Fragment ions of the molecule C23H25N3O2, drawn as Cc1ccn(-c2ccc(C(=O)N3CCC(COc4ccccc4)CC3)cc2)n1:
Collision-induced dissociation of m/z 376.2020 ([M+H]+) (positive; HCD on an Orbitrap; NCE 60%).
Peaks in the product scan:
185.071 | 100 <C11H9N2O+>;
157.076 | 37 <C10H9N2+>;
134.060 | 18 <C8H8NO+>;
130.065 | 10 <C9H8N+>;
116.049 | 5 <C8H6N+>;
128.062 | 4 <C10H8+>;
185.108 | 3;
107.049 | 3 <C7H7O+>;
79.054 | 3 <C6H7+>;
156.068 | 2 <C10H8N2+>;
158.084 | 2 <C10H10N2+>;
142.052 | 2 <C9H6N2+>
